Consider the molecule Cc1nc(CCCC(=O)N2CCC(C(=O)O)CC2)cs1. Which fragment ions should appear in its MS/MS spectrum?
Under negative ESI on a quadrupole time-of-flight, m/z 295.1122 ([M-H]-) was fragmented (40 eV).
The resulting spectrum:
strong: 128.071
medium: 70.995 112.022 140.054
weak: 110.059 183.010
Ion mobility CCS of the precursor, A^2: 186.1
